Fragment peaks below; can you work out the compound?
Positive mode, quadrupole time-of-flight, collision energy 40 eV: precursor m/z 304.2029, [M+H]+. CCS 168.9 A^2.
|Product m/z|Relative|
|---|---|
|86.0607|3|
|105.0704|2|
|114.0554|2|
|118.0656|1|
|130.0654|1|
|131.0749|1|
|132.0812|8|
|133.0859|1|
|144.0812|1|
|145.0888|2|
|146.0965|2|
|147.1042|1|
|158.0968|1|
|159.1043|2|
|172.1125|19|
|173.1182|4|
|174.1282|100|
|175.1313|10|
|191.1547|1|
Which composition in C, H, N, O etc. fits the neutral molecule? C17H25N3O2
Substructure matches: amide, aniline nitrogen, benzene ring, pyrrolidine
Annotation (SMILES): CC(=O)N(C)CC(=O)NC(C)c1cccc(N2CCCC2)c1
